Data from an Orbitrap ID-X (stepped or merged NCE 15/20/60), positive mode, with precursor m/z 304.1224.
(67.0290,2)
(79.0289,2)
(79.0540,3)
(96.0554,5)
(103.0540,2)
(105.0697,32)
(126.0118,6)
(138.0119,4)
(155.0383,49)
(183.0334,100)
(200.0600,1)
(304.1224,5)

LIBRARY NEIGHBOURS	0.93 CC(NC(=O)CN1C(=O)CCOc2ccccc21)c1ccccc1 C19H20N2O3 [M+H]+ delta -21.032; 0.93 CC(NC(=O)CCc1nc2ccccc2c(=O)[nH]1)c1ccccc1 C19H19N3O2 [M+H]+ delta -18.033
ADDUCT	[M+H]+
NEUTRAL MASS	303.1154
FORMULA	C14H17N5OS
FRAGMENTS	183.0334 C6H7N4OS+, 155.0383 C5H7N4S+, 138.0119 C5H4N3S+, 126.0118 C4H4N3S+, 105.0697 C8H9+, 96.0554 C4H6N3+
SMILES	c1(N)cc(N)nc(SCC(=O)NC(C)c2ccccc2)n1
